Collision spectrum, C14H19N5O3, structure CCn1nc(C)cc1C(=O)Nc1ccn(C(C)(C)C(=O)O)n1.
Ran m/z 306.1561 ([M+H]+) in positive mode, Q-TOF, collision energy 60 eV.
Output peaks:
{"peaks": [[82.0412, 41], [83.0614, 179], [84.0575, 47], [94.0408, 22], [109.0407, 999], [110.0372, 217], [111.0924, 69], [124.0878, 31], [137.0719, 88], [150.0670, 22], [174.0784, 229], [202.1096, 20], [214.1103, 35]]}
